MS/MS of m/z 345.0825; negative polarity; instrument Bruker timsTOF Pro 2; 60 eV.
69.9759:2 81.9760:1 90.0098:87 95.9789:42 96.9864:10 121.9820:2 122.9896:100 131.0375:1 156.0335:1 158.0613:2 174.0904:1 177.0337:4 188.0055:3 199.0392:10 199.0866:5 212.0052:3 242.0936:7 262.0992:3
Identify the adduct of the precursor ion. [M-H]-
Formula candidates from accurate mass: C16H15FN4O2S (-0.6 ppm), C14H18O10 (-0.6 ppm), C14H17F2N2O4P (+1.1 ppm), C20H15N2O2P (+7.7 ppm); 100 CHNOPSFCl formulas within 10 ppm
Candidate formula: C16H15FN4O2S
Which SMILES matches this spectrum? CC(C)CC(=O)Nc1ccc(C(=O)Nc2ncc(C#N)s2)cc1F
Common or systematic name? N-(5-cyano-1,3-thiazol-2-yl)-3-fluoro-4-(3-methylbutanamido)benzamide
